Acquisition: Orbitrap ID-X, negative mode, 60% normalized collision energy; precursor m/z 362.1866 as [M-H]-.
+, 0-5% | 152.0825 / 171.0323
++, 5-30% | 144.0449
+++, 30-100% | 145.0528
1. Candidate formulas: C17H26ClN7 (+0.2 ppm), C12H23F2N9O2 (-1.1 ppm), C22H25N3O2 (-2.2 ppm); 21 CHNOPSFCl formulas within 5 ppm
2. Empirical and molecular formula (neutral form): C22H25N3O2
3. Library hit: 2-(4-ethoxy-1H-indol-3-yl)-N-{[1-(pyridin-2-yl)cyclobutyl]methyl}acetamide
4. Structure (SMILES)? CCOc1cccc2[nH]cc(CC(=O)NCC3(c4ccccn4)CCC3)c12
